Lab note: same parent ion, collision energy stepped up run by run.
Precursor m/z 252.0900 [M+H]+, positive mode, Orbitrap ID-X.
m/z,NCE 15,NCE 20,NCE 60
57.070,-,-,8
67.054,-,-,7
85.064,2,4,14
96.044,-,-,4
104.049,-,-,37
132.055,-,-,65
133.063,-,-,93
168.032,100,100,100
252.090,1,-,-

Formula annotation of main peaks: 168.032 C7H7ClN3+, 133.063 C7H7N3+, 132.055 C7H6N3+, 85.064 C5H9O+
Proposed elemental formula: C12H14ClN3O
Compound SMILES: ClCc1nn(C2CCOCC2)c2ncccc12
